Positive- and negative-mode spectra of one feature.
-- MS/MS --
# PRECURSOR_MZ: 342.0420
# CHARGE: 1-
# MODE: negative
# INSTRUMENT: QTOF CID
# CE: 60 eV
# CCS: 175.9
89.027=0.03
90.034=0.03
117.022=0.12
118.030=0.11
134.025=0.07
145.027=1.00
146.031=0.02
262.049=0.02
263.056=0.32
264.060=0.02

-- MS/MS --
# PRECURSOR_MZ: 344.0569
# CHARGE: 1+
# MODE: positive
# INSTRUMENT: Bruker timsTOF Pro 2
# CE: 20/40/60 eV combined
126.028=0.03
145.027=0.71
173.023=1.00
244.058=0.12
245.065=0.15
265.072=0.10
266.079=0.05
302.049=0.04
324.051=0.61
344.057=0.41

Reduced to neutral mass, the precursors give 343.0493 from 342.0420 as [M-H]-; 343.0496 from 344.0569 as [M+H]+.
Question: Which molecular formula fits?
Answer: C15H12F3NO3S
Question: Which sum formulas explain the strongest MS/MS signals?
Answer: from the [M+H]+ precursor, 324.051 C15H12F2NO3S+, 302.049 C13H11F3NO2S+, 266.079 C14H11F3NO+, 265.072 C14H10F3NO+, 145.027 C7H4F3+
Question: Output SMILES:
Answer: CS(=O)(=O)c1ccc(NC(=O)c2cccc(C(F)(F)F)c2)cc1
Question: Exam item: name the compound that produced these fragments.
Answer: N-(4-methanesulfonylphenyl)-3-(trifluoromethyl)benzamide
